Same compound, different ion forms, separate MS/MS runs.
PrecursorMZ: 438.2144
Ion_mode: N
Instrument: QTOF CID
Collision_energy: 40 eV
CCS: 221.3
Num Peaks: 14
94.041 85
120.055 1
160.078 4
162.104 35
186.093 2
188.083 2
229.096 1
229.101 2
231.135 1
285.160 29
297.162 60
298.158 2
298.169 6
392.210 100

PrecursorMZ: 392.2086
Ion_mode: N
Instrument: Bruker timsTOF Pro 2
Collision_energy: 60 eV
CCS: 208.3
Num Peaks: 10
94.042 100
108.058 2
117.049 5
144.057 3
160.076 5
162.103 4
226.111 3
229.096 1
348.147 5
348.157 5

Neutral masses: 393.2162 from 438.2144 as [M+HCOO]-, 393.2159 from 392.2086 as [M-H]-.
FORMULA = C22H27N5O2
FRAGMENTS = from the [M+HCOO]- precursor, 392.210 C22H26N5O2-; 297.162 C18H21N2O2-; 285.160 C17H21N2O2-; 162.104 C9H12N3-; 94.041 C4H4N3-
SMILES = CC(NC(=O)C1CCN(c2cnccn2)CC1)c1ccc(N2CCCC2=O)cc1
